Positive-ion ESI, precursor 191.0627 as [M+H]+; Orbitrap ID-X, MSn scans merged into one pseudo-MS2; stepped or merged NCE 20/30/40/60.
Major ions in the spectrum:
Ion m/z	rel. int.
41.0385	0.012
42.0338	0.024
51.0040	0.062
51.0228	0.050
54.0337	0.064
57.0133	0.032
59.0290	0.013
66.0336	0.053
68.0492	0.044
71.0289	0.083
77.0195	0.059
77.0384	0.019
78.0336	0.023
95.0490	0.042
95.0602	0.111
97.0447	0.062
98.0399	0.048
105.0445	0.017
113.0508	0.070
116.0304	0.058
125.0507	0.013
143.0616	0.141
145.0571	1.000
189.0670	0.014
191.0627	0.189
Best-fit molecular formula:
C7H8F2N2O2
Composition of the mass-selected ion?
C7H9F2N2O2+
Resolved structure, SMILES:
Cc1cc(C(F)F)n(CC(=O)O)n1
